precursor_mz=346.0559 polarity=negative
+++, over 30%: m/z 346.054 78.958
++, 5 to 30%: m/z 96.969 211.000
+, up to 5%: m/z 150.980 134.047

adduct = [M-H]-
formula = C10H14N5O7P
precursor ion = C10H13N5O7P-
np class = Carbohydrates / Nucleosides
smiles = Nc1ncnc2c1ncn2C1OC(COP(=O)(O)O)C(O)C1O
name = 5'-adenylic acid
reported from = Homo sapiens, Caenorhabditis elegans, Phaseolus vulgaris, Arabidopsis thaliana
instrument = Orbitrap ID-X
collision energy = 20% (normalized)
